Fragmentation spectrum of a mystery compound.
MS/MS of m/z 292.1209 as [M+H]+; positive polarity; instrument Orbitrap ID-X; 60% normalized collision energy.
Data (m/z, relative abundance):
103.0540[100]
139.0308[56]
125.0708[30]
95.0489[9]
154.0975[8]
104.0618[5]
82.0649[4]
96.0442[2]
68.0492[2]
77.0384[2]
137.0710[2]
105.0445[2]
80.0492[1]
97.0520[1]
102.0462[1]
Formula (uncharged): C15H18ClN3O. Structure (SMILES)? c1cc(C(C)N2CCc3c(n(C)[nH]c3=O)C2)ccc1Cl.
